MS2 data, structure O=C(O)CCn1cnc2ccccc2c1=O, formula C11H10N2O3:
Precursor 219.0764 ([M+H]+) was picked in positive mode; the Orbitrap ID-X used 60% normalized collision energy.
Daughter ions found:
73.0280 4
92.0491 15
95.0487 5
104.0490 15
120.0440 13
129.0443 8
130.0283 25
147.0548 100
